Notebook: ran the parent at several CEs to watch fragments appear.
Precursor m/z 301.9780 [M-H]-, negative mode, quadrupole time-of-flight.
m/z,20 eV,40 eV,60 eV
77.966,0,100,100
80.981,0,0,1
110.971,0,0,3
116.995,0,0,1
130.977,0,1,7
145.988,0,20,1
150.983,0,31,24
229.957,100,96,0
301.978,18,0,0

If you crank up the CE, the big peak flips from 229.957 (C5H3F3NO2S2-) to 77.966 (NO2S-).
{"formula": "C8H8F3NO4S2", "smiles": "O=C(O)CCNS(=O)(=O)c1ccc(C(F)(F)F)s1"}
